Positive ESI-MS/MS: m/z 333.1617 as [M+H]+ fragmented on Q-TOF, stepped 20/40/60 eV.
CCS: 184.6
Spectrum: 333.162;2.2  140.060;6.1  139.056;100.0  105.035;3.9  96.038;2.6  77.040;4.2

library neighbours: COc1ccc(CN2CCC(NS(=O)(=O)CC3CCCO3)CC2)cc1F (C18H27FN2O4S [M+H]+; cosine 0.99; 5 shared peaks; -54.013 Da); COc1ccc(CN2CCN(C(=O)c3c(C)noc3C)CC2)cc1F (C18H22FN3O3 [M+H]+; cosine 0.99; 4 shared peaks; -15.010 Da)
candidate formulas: C12H27Cl2FN4O (-0.5 ppm), C18H21FN2O3 (+2.4 ppm), C16H26FO4P (-2.6 ppm), C18H21F5 (-5.8 ppm), C18H24ClF3 (+7.7 ppm); 54 CHNOPSFCl formulas within 10 ppm
formula: C18H21FN2O3
precursor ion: C18H22FN2O3+
fragments: 139.056 C8H8FO+
smiles: C1CN(Cc2ccc(OC)c(F)c2)CCN1C(=O)c1occc1C
